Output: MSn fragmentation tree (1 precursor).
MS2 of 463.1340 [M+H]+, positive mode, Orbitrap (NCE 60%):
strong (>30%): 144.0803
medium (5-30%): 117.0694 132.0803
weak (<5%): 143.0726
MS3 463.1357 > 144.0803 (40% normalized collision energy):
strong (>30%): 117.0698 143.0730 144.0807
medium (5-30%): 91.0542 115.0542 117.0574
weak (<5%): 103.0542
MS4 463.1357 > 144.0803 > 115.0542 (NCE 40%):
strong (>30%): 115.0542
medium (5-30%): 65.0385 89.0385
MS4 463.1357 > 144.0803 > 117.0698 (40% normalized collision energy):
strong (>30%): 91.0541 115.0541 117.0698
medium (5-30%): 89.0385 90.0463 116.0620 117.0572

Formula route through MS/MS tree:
C22H27N2O5S2+ -(C12H17NO5S2)-> C10H10N+ -(CH3N)-> C9H7+
C22H27N2O5S2+ -(C12H17NO5S2)-> C10H10N+ -(CHN)-> C9H9+
Which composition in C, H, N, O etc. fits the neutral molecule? C22H26N2O5S2
Best-matching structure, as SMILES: O=S1(=O)CC(NCCc2c[nH]c3ccccc23)C(S(=O)(=O)c2ccc(OC)c(C)c2)C1
